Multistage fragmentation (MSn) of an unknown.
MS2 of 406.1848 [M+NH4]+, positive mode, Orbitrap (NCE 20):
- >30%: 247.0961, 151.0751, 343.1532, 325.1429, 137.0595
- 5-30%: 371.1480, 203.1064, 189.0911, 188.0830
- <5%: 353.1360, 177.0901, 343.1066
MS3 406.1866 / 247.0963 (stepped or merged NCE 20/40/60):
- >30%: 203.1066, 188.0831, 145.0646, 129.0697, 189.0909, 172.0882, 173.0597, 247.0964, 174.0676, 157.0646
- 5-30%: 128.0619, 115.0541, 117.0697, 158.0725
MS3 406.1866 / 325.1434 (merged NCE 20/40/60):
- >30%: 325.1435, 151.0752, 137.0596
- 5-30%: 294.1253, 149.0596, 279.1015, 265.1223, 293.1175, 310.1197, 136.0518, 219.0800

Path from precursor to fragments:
C21H28NO7+, minus C7H13NO3 gives C14H15O4+
C21H28NO7+, minus CH7NO3 gives C20H21O4+
Question: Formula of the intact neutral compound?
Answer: C21H24O7
Question: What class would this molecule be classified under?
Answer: Lignans, neolignans and related compounds > Furanoid lignans
Question: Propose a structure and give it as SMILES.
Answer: COc1cc(CC2(O)C(=O)OCC2Cc2ccc(OC)c(OC)c2)ccc1O
Question: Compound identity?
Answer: Trachelogenin
